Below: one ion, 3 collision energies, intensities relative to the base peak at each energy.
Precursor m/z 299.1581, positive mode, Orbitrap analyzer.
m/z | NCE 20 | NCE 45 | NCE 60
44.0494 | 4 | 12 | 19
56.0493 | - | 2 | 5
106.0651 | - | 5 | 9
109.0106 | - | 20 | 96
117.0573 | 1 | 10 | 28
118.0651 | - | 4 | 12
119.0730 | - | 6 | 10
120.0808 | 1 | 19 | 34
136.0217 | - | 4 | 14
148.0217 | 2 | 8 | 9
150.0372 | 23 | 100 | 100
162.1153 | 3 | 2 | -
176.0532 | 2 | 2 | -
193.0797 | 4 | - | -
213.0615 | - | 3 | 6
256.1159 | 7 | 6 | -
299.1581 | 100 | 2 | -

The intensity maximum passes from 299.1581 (C18H23N2S+) at low energy to 150.0372 (C8H8NS+) at high energy.
Adduct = [M+H]+
Fragments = 150.0372 C8H8NS+, 136.0217 C7H6NS+, 120.0808 C8H10N+, 119.0730 C8H9N+, 118.0651 C8H8N+, 117.0573 C8H7N+, 109.0106 C6H5S+, 44.0494 C2H6N+
Formula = C18H22N2S
Class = Organoheterocyclic compounds > Diazinanes > Piperazines
Smiles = C1CN(c2ccccc2Sc2ccc(C)cc2C)CCN1
Name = Vortioxetine
